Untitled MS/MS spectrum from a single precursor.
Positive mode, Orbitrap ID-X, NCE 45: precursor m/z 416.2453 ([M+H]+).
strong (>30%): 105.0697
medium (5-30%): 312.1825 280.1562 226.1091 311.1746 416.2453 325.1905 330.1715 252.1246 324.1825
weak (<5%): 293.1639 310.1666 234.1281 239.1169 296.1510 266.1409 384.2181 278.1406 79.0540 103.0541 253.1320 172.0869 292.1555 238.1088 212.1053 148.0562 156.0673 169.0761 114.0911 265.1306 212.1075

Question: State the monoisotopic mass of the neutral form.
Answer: 415.2372
Question: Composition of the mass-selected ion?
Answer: C25H30N5O+
Question: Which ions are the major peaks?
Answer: 312.1825 C17H22N5O+, 280.1562 C16H18N5+, 105.0697 C8H9+
Question: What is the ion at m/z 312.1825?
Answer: C17H22N5O+
Question: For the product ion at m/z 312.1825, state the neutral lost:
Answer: C8H8
Question: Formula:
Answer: C25H29N5O
Question: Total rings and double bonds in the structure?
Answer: 14
Question: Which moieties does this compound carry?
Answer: methoxy, aniline nitrogen, benzene ring, indole, pyrrolidine
Question: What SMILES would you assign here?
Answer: c1ccc(CCn2c(-c3cn(C)c4ccccc34)nnc2N2CCC(COC)C2)cc1
